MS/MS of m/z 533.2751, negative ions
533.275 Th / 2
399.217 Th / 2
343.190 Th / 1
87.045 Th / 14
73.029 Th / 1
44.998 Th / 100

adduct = [M+HCOO]-
candidate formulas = C22H47ClFN2O2PS (+0.1 ppm), C29H39ClF2N2 (-0.2 ppm), C22H41FN6OS2 (+0.3 ppm), C28H40O7 (-1.0 ppm), C27H35F3N4O (+1.2 ppm); 76 CHNOPSFCl formulas within 5 ppm
formula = C28H40O7
precursor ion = C29H41O9-
fragments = 87.045 C4H7O2-; 44.998 CHO2-
groups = ester, ketone, alcohol, steroid-type tetracycle
smiles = CCCC(=O)OC1(C(=O)COC(=O)CC)CCC2C3CCC4=CC(=O)CCC4(C)C3C(O)CC21C
name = Hydrocortisone buteprate
instrument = Orbitrap ID-X
collision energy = NCE 15/20/60 merged
